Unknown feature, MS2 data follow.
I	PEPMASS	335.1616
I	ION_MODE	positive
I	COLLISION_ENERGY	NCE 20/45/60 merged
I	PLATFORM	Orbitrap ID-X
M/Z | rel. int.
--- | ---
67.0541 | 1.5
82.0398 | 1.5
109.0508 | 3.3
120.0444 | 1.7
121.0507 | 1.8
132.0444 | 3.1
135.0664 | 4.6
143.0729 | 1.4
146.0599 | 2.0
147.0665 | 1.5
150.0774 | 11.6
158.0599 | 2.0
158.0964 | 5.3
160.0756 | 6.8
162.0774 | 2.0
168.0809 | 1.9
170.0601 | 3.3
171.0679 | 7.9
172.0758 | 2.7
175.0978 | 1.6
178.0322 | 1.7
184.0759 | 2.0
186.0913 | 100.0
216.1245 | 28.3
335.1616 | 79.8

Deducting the [M+H]+ adduct from the precursor gives 335.1616 - 1.0073 = 334.1543 Da.
Mass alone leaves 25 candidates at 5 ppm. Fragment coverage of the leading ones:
C18H18N6O +0.3 ppm, 99%
C10H20ClFN10 -0.5 ppm, 97%
C10H22N8O3S +2.3 ppm, 86%
C15H19FN6O2 -3.1 ppm, 99%
Rather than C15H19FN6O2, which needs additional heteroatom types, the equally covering C18H18N6O is selected (+0.3 ppm, RDBE 13).
How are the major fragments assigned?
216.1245 C11H14N5+, loss of C7H5NO
186.0913 C12H12NO+, loss of C6H7N5
171.0679 C11H9NO+, loss of C7H10N5
170.0601 C11H8NO+, loss of C7H11N5
160.0756 C10H10NO+, loss of C8H9N5
158.0964 C11H12N+, loss of C7H7N5O
150.0774 C6H8N5+, loss of C12H11NO
135.0664 C6H7N4+, loss of C12H12N2O
132.0444 C8H6NO+, loss of C10H13N5
Likely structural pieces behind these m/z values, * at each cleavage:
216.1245 *C1CCCN(c2nccn3c(C)nnc23)C1
186.0913 *CCCC(C*)c1nc2ccccc2o1
150.0774 *N(*)c1nccn2c(C)nnc12
135.0664 *c1nccn2c(C)nnc12
What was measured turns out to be c12ccccc1nc(C1CCCN(c3nccn4c(C)nnc34)C1)o2, i.e. C18H18N6O.
